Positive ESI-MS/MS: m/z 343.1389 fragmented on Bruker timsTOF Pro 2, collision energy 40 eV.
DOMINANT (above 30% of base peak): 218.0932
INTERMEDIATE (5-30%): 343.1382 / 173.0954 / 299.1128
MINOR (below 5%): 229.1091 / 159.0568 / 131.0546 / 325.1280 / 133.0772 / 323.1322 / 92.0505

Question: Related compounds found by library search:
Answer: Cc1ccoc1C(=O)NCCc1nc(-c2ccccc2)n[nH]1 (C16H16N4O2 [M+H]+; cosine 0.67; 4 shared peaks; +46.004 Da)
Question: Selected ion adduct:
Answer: [M+H]+
Question: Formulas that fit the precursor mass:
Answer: C16H21F2N2O2P (+2.2 ppm), C15H17F3N4O2 (+3.7 ppm), C14H28Cl2N2OS (+4.9 ppm), C11H24FN4O3PS (+7.4 ppm), C15H23N2O5P (-8.3 ppm); 65 CHNOPSFCl formulas within 10 ppm
Question: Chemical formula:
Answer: C15H17F3N4O2
Question: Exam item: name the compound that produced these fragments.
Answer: 4-(3,5-dimethyl-1H-1,2,4-triazol-1-yl)-N-(2-hydroxyethyl)-N-(2,2,2-trifluoroethyl)benzamide
Question: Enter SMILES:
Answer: Cc1nc(C)n(-c2ccc(C(=O)N(CCO)CC(F)(F)F)cc2)n1
